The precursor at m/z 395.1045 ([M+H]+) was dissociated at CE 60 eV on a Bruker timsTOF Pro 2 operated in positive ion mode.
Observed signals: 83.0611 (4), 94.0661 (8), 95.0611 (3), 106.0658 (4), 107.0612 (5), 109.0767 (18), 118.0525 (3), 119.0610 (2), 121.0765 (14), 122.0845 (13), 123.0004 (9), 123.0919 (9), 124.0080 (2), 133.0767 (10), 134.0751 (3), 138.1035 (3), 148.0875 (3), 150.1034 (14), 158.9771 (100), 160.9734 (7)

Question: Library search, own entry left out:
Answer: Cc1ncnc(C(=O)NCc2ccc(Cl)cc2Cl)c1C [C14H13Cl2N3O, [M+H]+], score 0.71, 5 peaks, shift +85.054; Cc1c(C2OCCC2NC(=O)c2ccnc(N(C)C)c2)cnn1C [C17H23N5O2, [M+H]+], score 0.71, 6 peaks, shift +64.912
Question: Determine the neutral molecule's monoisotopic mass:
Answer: 394.0963
Question: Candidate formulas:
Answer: C18H20Cl2N4O2 (+2.3 ppm), C14H20F2N4O3S2 (+6.9 ppm), C22H14N6S (-7.2 ppm); 195 CHNOPSFCl formulas within 10 ppm
Question: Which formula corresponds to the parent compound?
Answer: C18H20Cl2N4O2
Question: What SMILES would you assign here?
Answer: CC(=O)NC1CN(C(=O)Cc2cc(Cl)ccc2Cl)CC1c1ccnn1C
